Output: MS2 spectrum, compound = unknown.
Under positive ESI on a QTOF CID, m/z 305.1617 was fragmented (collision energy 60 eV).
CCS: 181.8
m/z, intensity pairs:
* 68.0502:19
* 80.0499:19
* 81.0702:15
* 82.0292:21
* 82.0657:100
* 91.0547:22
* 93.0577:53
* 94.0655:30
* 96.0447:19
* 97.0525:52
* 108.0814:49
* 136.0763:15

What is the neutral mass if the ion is [M+H]+? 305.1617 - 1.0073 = 304.1544 Da.
Accurate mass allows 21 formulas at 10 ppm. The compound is C15H20N4O3 (+2.9 ppm, 8 rings plus double bonds).
Fragment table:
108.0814 C7H10N+, loss of C8H11N3O3
94.0655 C6H8N+, loss of C9H13N3O3
93.0577 C6H7N+, loss of C9H14N3O3
82.0657 C5H8N+, loss of C10H13N3O3
82.0292 C4H4NO+, loss of C11H17N3O2
Structural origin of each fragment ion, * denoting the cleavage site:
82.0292 *c1nc(C)c(*)o1
Candidate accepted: Cc1noc(C(C)(C)NC(=O)c2oc(CC3CC3)nc2C)n1, C15H20N4O3.
